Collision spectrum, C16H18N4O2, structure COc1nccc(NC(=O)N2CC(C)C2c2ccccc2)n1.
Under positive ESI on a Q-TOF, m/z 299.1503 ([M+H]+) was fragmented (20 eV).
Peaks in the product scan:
```text
* 91.054:32% <C7H7+>
* 126.067:42% <C5H8N3O+>
* 131.086:5% <C10H11+>
* 152.046:49% <C6H6N3O2+>
* 181.073:31% <C7H9N4O2+>
* 299.151:100% <C16H19N4O2+>
```
